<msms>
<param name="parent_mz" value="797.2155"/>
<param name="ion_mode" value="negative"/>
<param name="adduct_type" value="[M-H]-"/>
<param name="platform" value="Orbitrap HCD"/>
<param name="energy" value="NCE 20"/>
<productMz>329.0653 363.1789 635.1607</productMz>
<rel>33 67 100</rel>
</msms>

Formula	C35H42O21
Neutral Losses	C6H10O5 (an anhydrohexose) to 635.1607
Class	Flavonoids / Flavonoid glycosides
Smiles	CC(=O)OCC1OC(Oc2c(-c3ccc(O)cc3)oc3cc(OC4OC(CO)C(O)C(O)C4O)cc(O)c3c2=O)C(OC2OC(C)C(O)C(O)C2O)C(O)C1O
